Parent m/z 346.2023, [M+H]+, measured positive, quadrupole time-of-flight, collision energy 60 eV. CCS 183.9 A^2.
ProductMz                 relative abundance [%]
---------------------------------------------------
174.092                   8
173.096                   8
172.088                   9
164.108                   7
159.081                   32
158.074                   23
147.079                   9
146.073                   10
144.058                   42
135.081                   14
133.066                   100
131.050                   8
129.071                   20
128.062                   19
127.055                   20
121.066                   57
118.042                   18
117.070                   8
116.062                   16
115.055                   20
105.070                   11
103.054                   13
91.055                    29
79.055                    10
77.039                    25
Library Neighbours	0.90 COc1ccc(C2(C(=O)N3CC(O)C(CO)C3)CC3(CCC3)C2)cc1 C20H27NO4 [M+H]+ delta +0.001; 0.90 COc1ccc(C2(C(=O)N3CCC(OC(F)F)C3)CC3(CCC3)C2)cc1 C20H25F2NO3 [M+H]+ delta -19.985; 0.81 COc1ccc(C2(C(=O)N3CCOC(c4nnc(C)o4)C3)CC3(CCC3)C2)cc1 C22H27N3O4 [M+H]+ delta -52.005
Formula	C20H27NO4
Fragments	159.081 C11H11O+; 144.058 C10H8O+; 133.066 C9H9O+; 121.066 C8H9O+; 91.055 C7H7+
Smiles	COc1ccc(C2(C(=O)N(C)C3COCC3O)CC3(CCC3)C2)cc1
Name	N-[(3R,4S)-4-hydroxyoxolan-3-yl]-2-(4-methoxyphenyl)-N-methylspiro[3.3]heptane-2-carboxamide
